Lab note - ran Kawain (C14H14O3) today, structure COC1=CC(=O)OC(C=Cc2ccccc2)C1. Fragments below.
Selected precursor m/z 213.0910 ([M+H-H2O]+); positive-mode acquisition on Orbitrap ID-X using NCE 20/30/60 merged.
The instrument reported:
30-100% at m/z 152.062 [C12H8+], 153.070 [C12H9+], 170.073 [C12H10O+], 185.096 [C13H13O+], 213.091 [C14H13O2+].
5-30% at m/z 181.065 [C13H9O+].
